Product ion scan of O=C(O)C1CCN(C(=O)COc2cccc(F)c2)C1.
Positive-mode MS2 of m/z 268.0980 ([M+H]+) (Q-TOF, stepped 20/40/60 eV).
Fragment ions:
  268.099(100)
  250.088(8)
  222.093(8)
  194.098(22)
  157.074(26)
  156.066(11)
  138.056(9)
  128.071(51)
  125.040(28)
  116.071(11)
  114.056(16)
  112.076(43)
  98.060(8)
  97.046(12)
  95.030(36)
  87.032(7)
  77.039(2)
  75.024(5)
  74.016(4)
  70.066(6)
CCS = 159.3
